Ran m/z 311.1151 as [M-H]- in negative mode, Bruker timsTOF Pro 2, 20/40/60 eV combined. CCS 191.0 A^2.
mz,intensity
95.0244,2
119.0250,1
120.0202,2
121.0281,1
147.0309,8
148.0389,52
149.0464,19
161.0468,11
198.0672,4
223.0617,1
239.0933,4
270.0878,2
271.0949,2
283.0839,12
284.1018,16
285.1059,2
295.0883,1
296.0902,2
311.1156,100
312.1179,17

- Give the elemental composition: C16H16N4O3
- Determine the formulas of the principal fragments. 283.0839 C14H11N4O3-, 239.0933 C13H11N4O-, 161.0468 C7H5N4O-, 149.0464 C6H5N4O-, 148.0389 C8H6NO2-, 147.0309 C6H3N4O-
- Neutral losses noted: C2H4 (ethylene) to 283.0839
- Double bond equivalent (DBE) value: 11
- Top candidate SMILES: CCOC(=O)c1ccc(CNc2ncnc3onc(C)c23)cc1
